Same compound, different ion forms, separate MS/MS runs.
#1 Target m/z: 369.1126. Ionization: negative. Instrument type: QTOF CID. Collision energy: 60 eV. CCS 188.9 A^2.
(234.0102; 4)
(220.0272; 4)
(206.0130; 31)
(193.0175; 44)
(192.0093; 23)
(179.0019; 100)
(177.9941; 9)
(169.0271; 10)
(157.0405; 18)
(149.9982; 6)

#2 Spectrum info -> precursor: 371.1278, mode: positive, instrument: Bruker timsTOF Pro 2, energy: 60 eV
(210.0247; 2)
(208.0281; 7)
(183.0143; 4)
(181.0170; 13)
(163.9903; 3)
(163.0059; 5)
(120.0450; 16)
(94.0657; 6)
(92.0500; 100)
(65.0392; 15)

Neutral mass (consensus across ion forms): 370.1199 from 369.1126 as [M-H]-, 370.1205 from 371.1278 as [M+H]+
Formula: C19H19ClN4O2
Fragments: from the [M+H]+ precursor, 208.0281 C9H7ClN3O+, 181.0170 C8H6ClN2O+, 120.0450 C7H6NO+, 94.0657 C6H8N+, 92.0500 C6H6N+
Smiles: n1ccc(C(=O)N(CCC)Cc2nc3cc(Cl)ccc3c(=O)[nH]2)cc1C
